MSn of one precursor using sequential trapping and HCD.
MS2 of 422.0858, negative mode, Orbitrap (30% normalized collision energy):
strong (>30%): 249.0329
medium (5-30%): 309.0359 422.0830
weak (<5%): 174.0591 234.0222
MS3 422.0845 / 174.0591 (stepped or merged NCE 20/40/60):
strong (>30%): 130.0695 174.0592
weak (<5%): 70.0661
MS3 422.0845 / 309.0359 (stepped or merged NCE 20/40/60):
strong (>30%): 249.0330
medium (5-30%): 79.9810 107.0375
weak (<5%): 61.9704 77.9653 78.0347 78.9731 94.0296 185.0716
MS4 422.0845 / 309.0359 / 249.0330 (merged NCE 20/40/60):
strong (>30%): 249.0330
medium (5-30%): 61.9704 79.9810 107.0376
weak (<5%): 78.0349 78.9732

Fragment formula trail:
C18H20N3O5S2-, minus C11H8N2O3S gives C7H12NO2S-
C18H20N3O5S2-, minus C5H7NO2 gives C13H13N2O3S2-, minus C2H4S gives C11H9N2O3S-
Adduct: [M-H]-
Predicted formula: C18H21N3O5S2
Identify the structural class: Organic oxygen compounds > Organooxygen compounds > Ethers
Proper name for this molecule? Prinomastat
What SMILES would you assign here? CC1(C)SCCN(S(=O)(=O)c2ccc(Oc3ccncc3)cc2)C1C(=O)NO
